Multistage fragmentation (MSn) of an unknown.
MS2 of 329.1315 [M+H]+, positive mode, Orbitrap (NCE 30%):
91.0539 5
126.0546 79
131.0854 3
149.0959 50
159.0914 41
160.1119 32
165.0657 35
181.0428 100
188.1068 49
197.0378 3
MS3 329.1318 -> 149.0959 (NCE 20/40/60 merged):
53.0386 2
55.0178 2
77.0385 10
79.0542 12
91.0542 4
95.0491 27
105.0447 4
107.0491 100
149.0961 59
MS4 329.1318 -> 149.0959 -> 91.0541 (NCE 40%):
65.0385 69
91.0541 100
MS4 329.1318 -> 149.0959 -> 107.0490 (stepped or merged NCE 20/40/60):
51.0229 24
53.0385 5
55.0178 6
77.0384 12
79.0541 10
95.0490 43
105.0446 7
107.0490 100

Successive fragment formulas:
C18H21N2O2S+ -(C8H8N2OS)-> C10H13O+ -(C3H6O)-> C7H7+
C18H21N2O2S+ -(C8H8N2OS)-> C10H13O+ -(C3H6)-> C7H7O+
1. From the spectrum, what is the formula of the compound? C18H20N2O2S
2. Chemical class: Benzenoids / Tetralins
3. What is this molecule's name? Liranaftate
4. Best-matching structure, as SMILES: COc1cccc(N(C)C(=S)Oc2ccc3c(c2)CCCC3)n1
